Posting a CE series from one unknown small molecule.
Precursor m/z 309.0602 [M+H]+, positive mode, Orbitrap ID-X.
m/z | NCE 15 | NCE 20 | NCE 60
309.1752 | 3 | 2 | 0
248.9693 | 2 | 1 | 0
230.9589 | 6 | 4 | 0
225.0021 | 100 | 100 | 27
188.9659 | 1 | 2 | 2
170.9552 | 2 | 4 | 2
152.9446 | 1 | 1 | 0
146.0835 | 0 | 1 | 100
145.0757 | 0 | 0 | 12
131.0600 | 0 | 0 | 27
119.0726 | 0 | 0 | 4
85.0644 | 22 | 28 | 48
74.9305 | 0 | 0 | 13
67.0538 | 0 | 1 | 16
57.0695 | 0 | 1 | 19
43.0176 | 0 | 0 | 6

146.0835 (C9H10N2+) becomes the base peak at high energy, while 225.0021 (C9H10BrN2+) holds that role at low energy.
Write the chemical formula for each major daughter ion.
225.0021 C9H10BrN2+, 146.0835 C9H10N2+, 145.0757 C9H9N2+, 85.0644 C5H9O+, 67.0538 C5H7+, 57.0695 C4H9+
Which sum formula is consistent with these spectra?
C14H17BrN2O
Can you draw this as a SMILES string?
C1CCOC(n2ncc3c(Br)c(C)c(C)cc32)C1
